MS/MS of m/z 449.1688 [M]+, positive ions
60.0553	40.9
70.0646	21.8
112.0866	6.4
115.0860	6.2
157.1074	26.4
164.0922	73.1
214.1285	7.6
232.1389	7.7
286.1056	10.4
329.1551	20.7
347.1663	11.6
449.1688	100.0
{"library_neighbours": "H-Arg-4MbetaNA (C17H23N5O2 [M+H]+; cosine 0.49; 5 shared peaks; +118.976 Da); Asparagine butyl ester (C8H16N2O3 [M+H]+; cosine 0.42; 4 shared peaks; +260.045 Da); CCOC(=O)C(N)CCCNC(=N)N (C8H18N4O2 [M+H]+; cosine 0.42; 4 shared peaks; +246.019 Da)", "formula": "C15H27N7O7S", "fragments": "157.1074 C6H13N4O+; 70.0646 C4H8N+; 60.0553 CH6N3+", "smiles": "NC(N)=NCCCC(N)C(=O)NCC(=O)NC(CC(=O)O)C(=O)NC(CS)C(=O)O", "name": "Arg-Gly-Asp-Cys", "instrument": "Orbitrap ID-X", "collision_energy": "20% (normalized)"}
